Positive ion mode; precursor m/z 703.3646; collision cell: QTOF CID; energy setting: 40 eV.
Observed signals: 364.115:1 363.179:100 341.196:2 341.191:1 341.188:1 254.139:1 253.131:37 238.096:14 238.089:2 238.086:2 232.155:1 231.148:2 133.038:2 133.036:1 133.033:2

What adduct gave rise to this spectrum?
[2M+Na]+
Mass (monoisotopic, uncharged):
340.1899
Elemental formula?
C19H24N4O2
Which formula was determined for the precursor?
C38H48N8NaO4+
For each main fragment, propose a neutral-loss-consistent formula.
363.179 C19H24N4NaO2+, 253.131 C14H18N2NaO+, 238.096 C12H13N3NaO+
Detected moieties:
amide; aniline nitrogen; benzene ring
So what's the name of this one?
N-cyclohexyl-4-{[(5-cyclopropyl-1,2,4-oxadiazol-3-yl)methyl]amino}benzamide
Predicted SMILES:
o1nc(CNc2ccc(C(=O)NC3CCCCC3)cc2)nc1C1CC1
